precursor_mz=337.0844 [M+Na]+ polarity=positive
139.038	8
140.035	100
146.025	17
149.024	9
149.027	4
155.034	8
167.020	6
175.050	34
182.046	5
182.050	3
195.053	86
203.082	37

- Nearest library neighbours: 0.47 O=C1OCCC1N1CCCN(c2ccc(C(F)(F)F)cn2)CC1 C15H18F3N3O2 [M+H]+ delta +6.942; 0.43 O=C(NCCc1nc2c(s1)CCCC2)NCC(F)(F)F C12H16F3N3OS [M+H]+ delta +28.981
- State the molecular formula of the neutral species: C14H14N6OS
- Identify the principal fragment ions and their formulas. 195.053 C10H8N2NaO+; 182.050 C6H8N5S+; 167.020 C8H4N2NaO+; 140.035 C7H5N2Na+
- Report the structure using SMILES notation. N#Cc1ccccc1NC(=O)CCSc1nnnn1C1CC1
- Title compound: N-(2-cyanophenyl)-3-[(1-cyclopropyl-1H-1,2,3,4-tetrazol-5-yl)sulfanyl]propanamide
- MS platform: Bruker timsTOF Pro 2
- Energy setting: 40 eV
- Collision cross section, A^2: 174.7
